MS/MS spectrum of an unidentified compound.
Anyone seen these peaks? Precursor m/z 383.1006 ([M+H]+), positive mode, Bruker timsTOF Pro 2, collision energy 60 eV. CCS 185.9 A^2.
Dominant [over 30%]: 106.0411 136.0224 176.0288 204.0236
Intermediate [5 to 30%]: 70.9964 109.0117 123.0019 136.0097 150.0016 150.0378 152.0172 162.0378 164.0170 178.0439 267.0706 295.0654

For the [M+H]+ case the neutral comes to 383.1006 - 1.0073 = 382.0933 Da.
Exam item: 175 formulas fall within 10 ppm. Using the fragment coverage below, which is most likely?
C10H19ClN8O4S -1.4 ppm, 100%
C17H23N2O2PS2 -1.4 ppm, 100%
C19H18N4OS2 +2.9 ppm, 100%
Equally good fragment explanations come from C19H18N4OS2 and C10H19ClN8O4S. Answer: C19H18N4OS2, with +2.9 ppm error and RDBE 13.
So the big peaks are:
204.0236 C9H6N3OS+, loss of C10H13NS
176.0288 C8H6N3S+, loss of C11H13NOS
152.0172 C7H6NOS+, loss of C12H13N3S
136.0224 C7H6NS+, loss of C12H13N3OS
136.0097 C6H4N2S+, loss of C13H15N2OS
Fragment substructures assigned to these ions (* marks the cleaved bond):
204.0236 *C(=O)c1sc(-c2ncccn2)nc1C
176.0288 *c1sc(-c2ncccn2)nc1C
Candidate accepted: Cc1nc(-c2ncccn2)sc1C(=O)N1CC(C)CSc2ccccc21, C19H18N4OS2.
